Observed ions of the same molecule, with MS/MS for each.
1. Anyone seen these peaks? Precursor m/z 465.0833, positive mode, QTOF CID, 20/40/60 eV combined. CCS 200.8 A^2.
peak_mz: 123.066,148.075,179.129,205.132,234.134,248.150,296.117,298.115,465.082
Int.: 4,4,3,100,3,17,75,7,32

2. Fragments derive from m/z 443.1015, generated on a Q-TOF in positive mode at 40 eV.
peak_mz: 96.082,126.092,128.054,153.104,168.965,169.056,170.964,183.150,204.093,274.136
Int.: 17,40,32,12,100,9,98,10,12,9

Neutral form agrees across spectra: 442.0941 from 465.0833 as [M+Na]+; 442.0942 from 443.1015 as [M+H]+.
- Neutral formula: C19H27BrN2O3S
- Peak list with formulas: from the [M+Na]+ precursor, 296.117 C12H21N2NaO3S+, 205.132 C10H18N2NaO+, 148.075 C9H10NO+, 123.066 C5H10NNaO+
- Candidate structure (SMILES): CC(C)C(=O)NCC1CCCN(C(=O)CS(=O)Cc2ccc(Br)cc2)C1
